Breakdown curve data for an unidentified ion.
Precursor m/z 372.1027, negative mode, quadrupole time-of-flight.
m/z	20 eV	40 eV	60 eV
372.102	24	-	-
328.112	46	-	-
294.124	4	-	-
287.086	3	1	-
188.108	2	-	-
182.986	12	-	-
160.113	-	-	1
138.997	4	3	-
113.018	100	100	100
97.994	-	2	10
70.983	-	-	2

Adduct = [M-H]-
Formula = C18H19N3O4S
Smiles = Cc1ccc(N2CCC(C(=O)NCc3nc(C(=O)O)cs3)C2=O)cc1C
